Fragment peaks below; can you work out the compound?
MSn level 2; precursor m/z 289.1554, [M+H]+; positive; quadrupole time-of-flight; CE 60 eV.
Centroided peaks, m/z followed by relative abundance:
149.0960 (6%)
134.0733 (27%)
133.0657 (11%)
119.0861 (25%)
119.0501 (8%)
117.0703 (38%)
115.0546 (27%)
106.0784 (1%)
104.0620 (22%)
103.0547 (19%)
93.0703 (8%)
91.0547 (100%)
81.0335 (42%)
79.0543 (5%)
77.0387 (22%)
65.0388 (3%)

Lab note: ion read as [M+H]+, so M = 289.1554 - 1.0073 = 288.1481 Da.
10 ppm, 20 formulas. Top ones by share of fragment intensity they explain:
C9H20N8OS +0.2 ppm, 92%
C16H20N2O3 +2.5 ppm, 100%
C10H21N6O2P +6.1 ppm, 92%
C9H17FN8O2 +7.9 ppm, 92%
Result: C16H20N2O3 explains the most MS/MS signal at +2.5 ppm, RDBE 8.
Reading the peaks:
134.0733 C9H10O+, loss of C7H11N2O2
119.0861 C9H11+, loss of C7H10N2O3
117.0703 C9H9+, loss of C7H12N2O3
115.0546 C9H7+, loss of C7H14N2O3
104.0620 C8H8+, loss of C8H13N2O3
103.0547 C8H7+, loss of C8H14N2O3
91.0547 C7H7+, loss of C9H14N2O3; benzyl/tropylium
81.0335 C5H5O+, loss of C11H16N2O2
77.0387 C6H5+, loss of C10H16N2O3; phenyl
Fragment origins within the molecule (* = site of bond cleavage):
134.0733 *Cc1cc(C)ccc1OC
119.0861 *CCc1cc(C)ccc1*
117.0703 *CCc1cc(C)ccc1*
115.0546 *CCc1cc(C)ccc1*
Best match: 3-[(furan-2-yl)methyl]-1-[2-(2-methoxy-5-methylphenyl)ethyl]urea (C16H20N2O3), SMILES C(NC(=O)NCCc1cc(C)ccc1OC)c1ccco1
